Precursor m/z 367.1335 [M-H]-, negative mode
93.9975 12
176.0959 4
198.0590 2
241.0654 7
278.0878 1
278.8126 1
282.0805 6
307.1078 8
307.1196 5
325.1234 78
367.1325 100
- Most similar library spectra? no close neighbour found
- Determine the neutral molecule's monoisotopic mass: 368.1406
- Elemental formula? C17H24N2O5S
- State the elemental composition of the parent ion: C17H23N2O5S-
- Which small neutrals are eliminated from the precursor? C2H2O (ketene) to 325.1234
- Structure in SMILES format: CNS(=O)(=O)c1cc(C(=O)N2CCC(OC(C)=O)CC2)cc(C)c1C
- Name: 1-[3,4-dimethyl-5-(methylsulfamoyl)benzoyl]piperidin-4-yl acetate
- MS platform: Bruker timsTOF Pro 2
- Energy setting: 20/40/60 eV combined
- Collision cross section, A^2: 199.4
